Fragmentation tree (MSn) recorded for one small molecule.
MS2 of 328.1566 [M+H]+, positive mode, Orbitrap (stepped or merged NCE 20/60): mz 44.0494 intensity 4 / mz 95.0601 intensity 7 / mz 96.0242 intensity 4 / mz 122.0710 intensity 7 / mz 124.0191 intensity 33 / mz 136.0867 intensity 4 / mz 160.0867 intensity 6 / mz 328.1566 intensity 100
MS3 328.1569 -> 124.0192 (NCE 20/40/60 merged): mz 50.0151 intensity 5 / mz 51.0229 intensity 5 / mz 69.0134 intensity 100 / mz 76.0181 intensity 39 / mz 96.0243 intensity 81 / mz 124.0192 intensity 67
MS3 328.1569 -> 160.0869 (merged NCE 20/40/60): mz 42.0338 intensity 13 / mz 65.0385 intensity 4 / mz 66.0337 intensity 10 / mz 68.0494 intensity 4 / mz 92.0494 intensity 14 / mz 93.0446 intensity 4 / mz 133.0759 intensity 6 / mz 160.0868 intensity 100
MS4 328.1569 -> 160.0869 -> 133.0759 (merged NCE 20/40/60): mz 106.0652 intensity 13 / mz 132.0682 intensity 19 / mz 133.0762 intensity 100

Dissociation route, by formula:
C17H19FN5O+ -(C11H16N4)-> C6H3FNO+
C17H19FN5O+ -(C8H9FN2O)-> C9H10N3+ -(CHN)-> C8H9N2+
Formula	C17H18FN5O
Smiles	Cc1cc(N2CC3CN(C(=O)c4ccncc4F)CC3C2)ncn1
